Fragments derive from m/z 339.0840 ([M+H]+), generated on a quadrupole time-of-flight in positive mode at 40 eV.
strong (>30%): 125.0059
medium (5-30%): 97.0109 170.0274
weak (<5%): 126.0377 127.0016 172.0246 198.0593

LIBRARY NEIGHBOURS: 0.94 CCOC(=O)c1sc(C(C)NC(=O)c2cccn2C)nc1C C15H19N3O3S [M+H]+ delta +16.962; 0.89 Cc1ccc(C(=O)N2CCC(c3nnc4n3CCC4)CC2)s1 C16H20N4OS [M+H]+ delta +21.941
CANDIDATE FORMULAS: C12H19O9P (+0.2 ppm), C9H15ClF4N4O3 (-0.5 ppm), C15H18N2O3S2 (+2.5 ppm), C7H14F4N6O3S (-5.0 ppm); 107 CHNOPSFCl formulas within 10 ppm
FORMULA: C15H18N2O3S2
GROUPS: ester, amide, thiophene, thiazole
SMILES: CCOC(=O)c1sc(C(C)NC(=O)c2cscc2C)nc1C
